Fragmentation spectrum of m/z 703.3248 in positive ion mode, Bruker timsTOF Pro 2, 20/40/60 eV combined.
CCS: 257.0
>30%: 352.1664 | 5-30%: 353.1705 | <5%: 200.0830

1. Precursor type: [2M+H]+
2. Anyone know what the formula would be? C20H21N3O3
3. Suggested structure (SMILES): COc1ccc(CC(=O)Nc2cccc(-c3nccn3C)c2)c(OC)c1
